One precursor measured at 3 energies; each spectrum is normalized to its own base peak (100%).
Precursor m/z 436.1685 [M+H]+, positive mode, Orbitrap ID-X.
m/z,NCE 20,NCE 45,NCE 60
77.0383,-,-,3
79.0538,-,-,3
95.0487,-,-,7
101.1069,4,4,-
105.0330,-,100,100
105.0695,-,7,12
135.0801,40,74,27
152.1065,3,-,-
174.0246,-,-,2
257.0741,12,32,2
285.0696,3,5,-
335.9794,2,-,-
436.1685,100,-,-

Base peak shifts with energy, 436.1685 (C24H26N3O3S+) first, then 105.0330 (C7H5O+) at the top of the ramp.
Question: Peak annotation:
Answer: 257.0741 C14H13N2OS+, 135.0801 C9H11O+, 105.0695 C8H9+, 105.0330 C7H5O+
Question: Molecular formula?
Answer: C24H25N3O3S
Question: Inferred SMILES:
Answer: COc1ccccc1CCNC(=O)C1CCCc2sc(NC(=O)c3ccccc3)nc21
